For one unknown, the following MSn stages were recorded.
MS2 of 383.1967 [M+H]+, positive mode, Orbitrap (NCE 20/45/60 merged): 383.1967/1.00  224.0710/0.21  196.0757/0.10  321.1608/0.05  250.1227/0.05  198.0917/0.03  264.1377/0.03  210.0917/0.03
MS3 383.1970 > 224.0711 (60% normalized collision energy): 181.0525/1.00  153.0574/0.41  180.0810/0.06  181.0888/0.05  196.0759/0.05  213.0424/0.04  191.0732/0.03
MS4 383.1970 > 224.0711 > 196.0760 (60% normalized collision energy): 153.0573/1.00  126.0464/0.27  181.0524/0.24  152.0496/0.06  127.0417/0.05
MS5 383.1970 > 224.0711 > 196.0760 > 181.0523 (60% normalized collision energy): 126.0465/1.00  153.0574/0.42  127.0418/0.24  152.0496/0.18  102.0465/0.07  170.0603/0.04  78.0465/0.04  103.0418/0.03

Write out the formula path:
C22H27N2O4+ -(C8H17NO2)-> C14H10NO2+ -(CO)-> C13H10NO+ -(CH3)-> C12H7NO+
Suggest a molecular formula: C22H26N2O4
Report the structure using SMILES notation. CC=C1CN2CCC34C(=Nc5ccc(OC)cc53)C2CC1C4(CO)C(=O)OC
Which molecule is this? Nerbobscurine
